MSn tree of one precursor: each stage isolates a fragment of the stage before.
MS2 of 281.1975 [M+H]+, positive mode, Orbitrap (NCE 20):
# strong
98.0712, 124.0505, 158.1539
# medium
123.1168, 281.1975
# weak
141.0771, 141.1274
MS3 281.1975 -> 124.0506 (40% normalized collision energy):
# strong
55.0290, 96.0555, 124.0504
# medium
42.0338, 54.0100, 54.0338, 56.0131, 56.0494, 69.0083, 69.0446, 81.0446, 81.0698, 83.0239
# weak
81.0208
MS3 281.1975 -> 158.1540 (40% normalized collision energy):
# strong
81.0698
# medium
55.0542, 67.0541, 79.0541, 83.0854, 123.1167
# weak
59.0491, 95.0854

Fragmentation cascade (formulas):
C14H25N4O2+ -(C9H19NO)-> C5H6N3O+
C14H25N4O2+ -(C5H5N3O)-> C9H20NO+
Question: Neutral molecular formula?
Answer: C14H24N4O2
Question: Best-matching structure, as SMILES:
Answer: Cn1nccc1NC(=O)NC(C)(CO)C1CCCCC1
